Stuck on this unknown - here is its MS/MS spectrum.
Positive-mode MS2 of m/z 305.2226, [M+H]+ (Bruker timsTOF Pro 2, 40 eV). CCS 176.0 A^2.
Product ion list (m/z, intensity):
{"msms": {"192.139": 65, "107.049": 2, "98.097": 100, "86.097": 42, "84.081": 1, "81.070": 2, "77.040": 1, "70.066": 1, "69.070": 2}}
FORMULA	C18H28N2O2
SMILES	c1ccccc1OCC1CCN(C(=O)C(N)CC(C)C)CC1
